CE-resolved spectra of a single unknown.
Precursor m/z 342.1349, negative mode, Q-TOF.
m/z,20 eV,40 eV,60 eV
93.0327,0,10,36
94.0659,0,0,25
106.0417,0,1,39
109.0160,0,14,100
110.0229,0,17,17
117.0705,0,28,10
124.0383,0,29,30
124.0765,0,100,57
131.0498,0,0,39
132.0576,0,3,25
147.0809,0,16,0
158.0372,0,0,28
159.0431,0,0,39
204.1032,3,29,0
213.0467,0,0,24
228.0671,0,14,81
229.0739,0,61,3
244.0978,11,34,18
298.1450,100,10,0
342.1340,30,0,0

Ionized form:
[M-H]-
Fragment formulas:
298.1450 C18H20NO3-, 204.1032 C12H14NO2-, 159.0431 C10H7O2-, 158.0372 C10H6O2-, 147.0809 C10H11O-, 132.0576 C9H8O-, 131.0498 C9H7O-, 124.0765 C7H10NO-
What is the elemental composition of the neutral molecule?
C19H21NO5
Annotation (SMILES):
C(c1cc(C(=O)O)c(C)o1)N(C)C(=O)C1CC1c1cccc(OC)c1
